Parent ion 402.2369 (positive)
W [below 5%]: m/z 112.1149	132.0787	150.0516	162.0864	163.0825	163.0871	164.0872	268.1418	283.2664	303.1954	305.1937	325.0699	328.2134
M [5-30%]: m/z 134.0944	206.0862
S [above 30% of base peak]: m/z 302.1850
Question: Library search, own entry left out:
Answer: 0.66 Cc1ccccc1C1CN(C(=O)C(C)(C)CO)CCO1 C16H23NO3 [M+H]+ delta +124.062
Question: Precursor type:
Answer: [M+Na]+
Question: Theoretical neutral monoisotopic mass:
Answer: 379.2471
Question: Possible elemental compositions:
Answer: C20H33N3O4 (+1.5 ppm), C18H30FN7O (-5.0 ppm), C18H32F3N3O2 (+8.0 ppm); 29 CHNOPSFCl formulas within 10 ppm
Question: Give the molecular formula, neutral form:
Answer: C20H33N3O4
Question: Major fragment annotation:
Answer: 302.1850 C15H25N3NaO2+; 163.0825 C7H12N2NaO+; 134.0944 C7H13NNa+
Question: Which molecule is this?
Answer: tert-butyl N-(1-{[(3,5-dimethyl-1,2-oxazol-4-yl)methyl](methyl)carbamoyl}-4-methylcyclohexyl)carbamate
Question: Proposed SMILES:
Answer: Cc1noc(C)c1CN(C)C(=O)C1(NC(=O)OC(C)(C)C)CCC(C)CC1
Question: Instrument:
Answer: Bruker timsTOF Pro 2
Question: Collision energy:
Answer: 40 eV
Question: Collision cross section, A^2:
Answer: 193.5
